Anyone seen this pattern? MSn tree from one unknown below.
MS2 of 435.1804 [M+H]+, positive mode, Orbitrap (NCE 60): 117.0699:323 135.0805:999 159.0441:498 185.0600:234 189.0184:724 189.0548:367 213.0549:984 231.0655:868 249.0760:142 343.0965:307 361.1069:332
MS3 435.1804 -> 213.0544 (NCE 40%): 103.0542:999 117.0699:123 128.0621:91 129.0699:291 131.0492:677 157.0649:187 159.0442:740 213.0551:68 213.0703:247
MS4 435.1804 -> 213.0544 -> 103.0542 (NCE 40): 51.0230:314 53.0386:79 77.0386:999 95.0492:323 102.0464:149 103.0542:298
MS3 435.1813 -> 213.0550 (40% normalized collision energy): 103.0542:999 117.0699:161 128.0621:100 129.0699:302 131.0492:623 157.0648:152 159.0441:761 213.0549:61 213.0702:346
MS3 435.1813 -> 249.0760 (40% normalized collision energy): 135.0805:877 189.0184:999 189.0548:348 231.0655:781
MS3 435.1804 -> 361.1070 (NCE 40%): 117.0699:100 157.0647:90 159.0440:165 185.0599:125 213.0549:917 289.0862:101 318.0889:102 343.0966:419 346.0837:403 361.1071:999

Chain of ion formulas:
C26H27O6+ -(C13H18O3)-> C13H9O3+
C26H27O6+ -(C13H18O3)-> C13H9O3+
C26H27O6+ -(C4H10O)-> C22H17O5+
- What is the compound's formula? C26H26O6
- Compound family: Isoflavonoids / Isoflavans
- Putative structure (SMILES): COc1cc(O)ccc1-c1coc2c(CC=C(C)C)c3c(c(O)c2c1=O)C=CC(C)(C)O3
